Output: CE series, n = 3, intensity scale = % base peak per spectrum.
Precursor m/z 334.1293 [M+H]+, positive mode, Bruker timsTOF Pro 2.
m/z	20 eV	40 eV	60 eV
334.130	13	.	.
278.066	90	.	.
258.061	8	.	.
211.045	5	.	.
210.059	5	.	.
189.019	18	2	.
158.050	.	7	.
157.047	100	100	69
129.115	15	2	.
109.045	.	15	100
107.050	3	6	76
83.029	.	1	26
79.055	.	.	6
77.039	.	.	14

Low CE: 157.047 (C8H7F2O+) most intense. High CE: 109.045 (C7H6F+) most intense.
Write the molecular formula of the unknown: C15H21F2NO3S. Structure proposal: CC(C(=O)NC(C)(C)C)S(=O)Cc1cccc(OC(F)F)c1.
